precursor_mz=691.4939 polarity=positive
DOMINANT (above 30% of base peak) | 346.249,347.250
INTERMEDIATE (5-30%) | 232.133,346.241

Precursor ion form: [2M+H]+. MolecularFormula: C20H31N3O2. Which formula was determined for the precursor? C40H63N6O4+. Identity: 1-{4-[(2,6-dimethylmorpholin-4-yl)methyl]benzoyl}-N-methylpiperidin-3-amine. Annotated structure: CNC1CCCN(C(=O)c2ccc(CN3CC(C)OC(C)C3)cc2)C1. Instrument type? Bruker timsTOF Pro 2. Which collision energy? 20 eV.
